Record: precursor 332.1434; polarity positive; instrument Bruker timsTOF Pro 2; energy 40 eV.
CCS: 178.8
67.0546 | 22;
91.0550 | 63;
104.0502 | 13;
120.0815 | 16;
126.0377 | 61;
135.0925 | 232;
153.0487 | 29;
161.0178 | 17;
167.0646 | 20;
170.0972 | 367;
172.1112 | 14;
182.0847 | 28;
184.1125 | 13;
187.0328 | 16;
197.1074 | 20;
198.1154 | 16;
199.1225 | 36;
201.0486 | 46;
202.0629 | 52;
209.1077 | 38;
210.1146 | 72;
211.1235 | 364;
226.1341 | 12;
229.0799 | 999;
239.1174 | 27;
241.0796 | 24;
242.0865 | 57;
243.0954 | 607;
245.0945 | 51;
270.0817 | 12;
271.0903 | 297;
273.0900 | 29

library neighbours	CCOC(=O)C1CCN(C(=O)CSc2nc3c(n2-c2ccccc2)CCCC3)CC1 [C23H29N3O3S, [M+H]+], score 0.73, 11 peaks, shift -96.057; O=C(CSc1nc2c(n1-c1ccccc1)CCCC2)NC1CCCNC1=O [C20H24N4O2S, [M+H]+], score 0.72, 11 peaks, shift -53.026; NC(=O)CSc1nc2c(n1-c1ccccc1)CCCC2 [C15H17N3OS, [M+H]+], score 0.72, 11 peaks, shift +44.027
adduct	[M+H]+
candidate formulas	C17H21N3O2S (+2.0 ppm), C14H19F6NO (-2.9 ppm), C22H18FNO (-3.4 ppm); 53 CHNOPSFCl formulas within 10 ppm
formula	C17H21N3O2S
fragments	271.0903 C15H15N2OS+; 243.0954 C14H15N2S+; 242.0865 C14H14N2S+; 229.0799 C13H13N2S+; 201.0486 C11H9N2S+; 199.1225 C13H15N2+
smiles	CON(C)C(=O)CSc1nc2c(n1-c1ccccc1)CCCC2
